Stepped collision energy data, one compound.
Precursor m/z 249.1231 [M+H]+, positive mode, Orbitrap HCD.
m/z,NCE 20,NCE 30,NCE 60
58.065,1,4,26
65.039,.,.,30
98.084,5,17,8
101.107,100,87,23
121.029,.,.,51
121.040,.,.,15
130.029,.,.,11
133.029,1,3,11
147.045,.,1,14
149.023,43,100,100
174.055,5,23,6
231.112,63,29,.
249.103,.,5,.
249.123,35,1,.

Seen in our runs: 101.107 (C5H13N2+) tops the low-energy scan, 149.023 (C8H5O3+) tops the high-energy scan.
Q: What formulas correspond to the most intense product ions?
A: 231.112 C13H15N2O2+, 174.055 C10H8NO2+, 149.023 C8H5O3+, 133.029 C8H5O2+, 130.029 C8H4NO+, 121.029 C7H5O2+, 101.107 C5H13N2+, 98.084 C5H10N2+
Q: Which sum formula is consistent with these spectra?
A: C13H16N2O3
Q: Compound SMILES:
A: CN1CCN(C(=O)c2ccccc2C(=O)O)CC1
